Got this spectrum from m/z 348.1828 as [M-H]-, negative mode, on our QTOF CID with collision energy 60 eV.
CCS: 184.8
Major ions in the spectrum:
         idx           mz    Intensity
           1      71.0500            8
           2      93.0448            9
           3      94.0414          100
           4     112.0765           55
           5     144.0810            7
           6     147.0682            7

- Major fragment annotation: 147.0682 C7H7N4-, 144.0810 C10H10N-, 112.0765 C6H10NO-, 94.0414 C4H4N3-, 93.0448 C5H5N2-
- Elemental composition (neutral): C20H23N5O
- Number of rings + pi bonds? 12
- Enter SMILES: O=C(CCc1c[nH]c2ccccc12)NC1CCN(c2ncccn2)CC1
